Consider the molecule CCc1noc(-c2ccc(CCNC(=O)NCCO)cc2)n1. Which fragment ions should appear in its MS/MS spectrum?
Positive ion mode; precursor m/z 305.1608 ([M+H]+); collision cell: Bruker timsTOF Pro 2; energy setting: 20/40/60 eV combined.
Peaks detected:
Mass: 103.0548 131.0501 174.0554 201.1027 218.1298 244.1089 287.1515 305.1613
RelativeIntensity: 0.42 0.56 0.60 0.25 0.18 1.00 0.20 0.16
Ion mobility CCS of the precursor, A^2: 165.6
